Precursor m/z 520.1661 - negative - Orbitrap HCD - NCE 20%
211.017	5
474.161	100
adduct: [M+HCOO]-
neutral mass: 475.1678
candidate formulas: C25H25N5O3S (+0.2 ppm), C16H29Cl2F2N7O3 (+0.4 ppm), C14H30FN7O6S2 (-0.9 ppm), C13H30Cl2F3N7O4 (-2.0 ppm); 128 CHNOPSFCl formulas within 5 ppm
formula: C25H25N5O3S
fragments: 474.161 C25H24N5O3S-
smiles: NS(=O)(=O)c1cccc(CNC(=O)NCc2cn(Cc3ccccc3)nc2-c2ccccc2)c1
